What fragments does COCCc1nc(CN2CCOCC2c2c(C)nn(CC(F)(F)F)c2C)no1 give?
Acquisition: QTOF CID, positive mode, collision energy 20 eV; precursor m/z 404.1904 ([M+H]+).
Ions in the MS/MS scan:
- dominant, >30%: 191.080 [C8H10F3N2+],276.132 [C12H17F3N3O+],404.190 [C17H25F3N5O3+]
- intermediate, 5-30%: 184.108 [C8H14N3O2+],205.095 [C9H12F3N2+],226.120 [C10H16N3O3+],301.127,318.154 [C13H19F3N5O+]
Ion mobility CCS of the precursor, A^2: 188.9
